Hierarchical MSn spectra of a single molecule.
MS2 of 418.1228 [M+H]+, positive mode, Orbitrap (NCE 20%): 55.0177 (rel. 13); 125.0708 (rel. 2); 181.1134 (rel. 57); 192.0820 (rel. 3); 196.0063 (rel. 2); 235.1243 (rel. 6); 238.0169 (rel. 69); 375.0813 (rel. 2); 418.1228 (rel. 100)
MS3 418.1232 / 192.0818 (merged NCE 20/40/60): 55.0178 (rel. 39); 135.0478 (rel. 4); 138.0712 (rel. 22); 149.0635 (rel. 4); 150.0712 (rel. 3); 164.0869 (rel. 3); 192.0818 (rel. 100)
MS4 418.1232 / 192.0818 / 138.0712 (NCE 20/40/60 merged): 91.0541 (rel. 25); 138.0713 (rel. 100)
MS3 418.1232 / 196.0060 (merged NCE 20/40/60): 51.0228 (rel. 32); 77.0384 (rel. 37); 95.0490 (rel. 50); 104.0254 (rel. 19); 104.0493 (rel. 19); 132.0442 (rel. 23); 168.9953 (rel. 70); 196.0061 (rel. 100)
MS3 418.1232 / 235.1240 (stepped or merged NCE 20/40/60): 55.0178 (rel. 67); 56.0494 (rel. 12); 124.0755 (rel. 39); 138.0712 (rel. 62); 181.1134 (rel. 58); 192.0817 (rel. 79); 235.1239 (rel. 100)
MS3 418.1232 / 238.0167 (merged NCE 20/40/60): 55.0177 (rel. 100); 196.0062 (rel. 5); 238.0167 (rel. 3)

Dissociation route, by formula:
C20H21FN3O4S+, minus C9H10N2O3S gives C11H11FNO+, minus C3H2O gives C8H9FN+
C20H21FN3O4S+, minus C12H15FN2O gives C8H6NO3S+
C20H21FN3O4S+, minus C7H5NO3S gives C13H16FN2O+
C20H21FN3O4S+, minus C10H13FN2 gives C10H8NO4S+
FORMULA: C20H20FN3O4S
SMILES: N1(c2ccccc2F)CCN(C(=O)CCN2C(=O)c3ccccc3S2(=O)=O)CC1
